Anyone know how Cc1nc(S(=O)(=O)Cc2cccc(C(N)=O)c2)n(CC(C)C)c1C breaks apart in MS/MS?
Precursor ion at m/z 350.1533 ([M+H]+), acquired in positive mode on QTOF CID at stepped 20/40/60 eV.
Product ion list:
dominant, above 30% of base peak: [134.061 [C8H8NO+], 350.154 [C17H24N3O3S+]]
intermediate, 5-30%: [77.040 [C6H5+], 79.056 [C6H7+], 106.066 [C7H8N+], 143.028 [C5H7N2OS+], 184.100, 185.108, 199.091 [C9H15N2OS+], 213.103, 230.130, 269.166, 277.065 [C13H13N2O3S+], 286.192, 294.091 [C13H16N3O3S+], 333.128 [C17H21N2O3S+]]
Collision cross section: 173.7
